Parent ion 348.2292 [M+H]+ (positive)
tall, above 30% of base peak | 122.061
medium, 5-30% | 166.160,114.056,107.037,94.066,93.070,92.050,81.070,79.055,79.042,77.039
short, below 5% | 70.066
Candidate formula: C19H29N3O3
Note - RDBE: 7
Substructure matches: alcohol; methoxy; urea; pyridine; pyrrolidine
2D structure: COc1cccc(CNC(=O)N2CCCC2C2CC(C)CCC2O)n1
Instrument: Bruker timsTOF Pro 2
Energy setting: 60 eV
CCS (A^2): 183.9
